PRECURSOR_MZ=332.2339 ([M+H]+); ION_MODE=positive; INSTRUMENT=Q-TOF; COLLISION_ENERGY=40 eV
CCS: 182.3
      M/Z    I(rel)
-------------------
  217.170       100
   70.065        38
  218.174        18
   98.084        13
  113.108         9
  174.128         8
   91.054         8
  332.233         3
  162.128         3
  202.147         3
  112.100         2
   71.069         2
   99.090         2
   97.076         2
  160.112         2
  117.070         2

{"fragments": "217.170 C14H21N2+; 98.084 C5H10N2+; 70.065 C4H8N+", "formula": "C19H29N3O2", "rdbe": "7", "smiles": "C(Cc1ccccc1)CN1CCN(CC(=O)N2CCOCC2)CC1"}
